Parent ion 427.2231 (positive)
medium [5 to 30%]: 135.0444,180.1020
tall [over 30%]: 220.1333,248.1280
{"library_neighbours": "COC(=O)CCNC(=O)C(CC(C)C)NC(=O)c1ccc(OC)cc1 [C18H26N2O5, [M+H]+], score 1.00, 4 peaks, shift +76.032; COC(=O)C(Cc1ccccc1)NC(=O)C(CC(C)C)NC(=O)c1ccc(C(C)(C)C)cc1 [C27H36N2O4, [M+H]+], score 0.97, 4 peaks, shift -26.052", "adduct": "[M+H]+", "formula": "C24H30N2O5", "fragments": "248.1280 C14H18NO3+, 220.1333 C13H18NO2+, 180.1020 C10H14NO2+, 135.0444 C8H7O2+", "diagnostic_ions": "135.0444 = methylenedioxybenzyl or methoxybenzoyl", "rdbe": "11", "smiles": "COC(=O)C(Cc1ccccc1)NC(=O)C(CC(C)C)NC(=O)c1ccc(OC)cc1", "instrument": "Orbitrap ID-X", "collision_energy": "NCE 15"}
